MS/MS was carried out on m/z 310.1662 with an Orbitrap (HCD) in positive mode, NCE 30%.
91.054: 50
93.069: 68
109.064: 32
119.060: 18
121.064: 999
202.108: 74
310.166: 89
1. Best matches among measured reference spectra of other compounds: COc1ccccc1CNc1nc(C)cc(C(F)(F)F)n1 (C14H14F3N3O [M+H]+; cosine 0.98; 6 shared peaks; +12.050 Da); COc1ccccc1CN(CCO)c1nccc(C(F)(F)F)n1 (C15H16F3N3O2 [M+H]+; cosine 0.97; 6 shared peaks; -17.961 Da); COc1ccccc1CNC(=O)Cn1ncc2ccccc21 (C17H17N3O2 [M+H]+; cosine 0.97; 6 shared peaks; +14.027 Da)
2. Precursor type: [M+H]+
3. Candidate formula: C17H19N5O
4. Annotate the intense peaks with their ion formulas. 202.108 C10H12N5+; 121.064 C8H9O+; 93.069 C7H9+
5. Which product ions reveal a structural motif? 91.054 = benzyl/tropylium
6. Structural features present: methoxy, benzene ring, pyrazole, pyrimidine
7. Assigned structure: COc1ccccc1CNc1cc(-n2nc(C)cc2C)ncn1
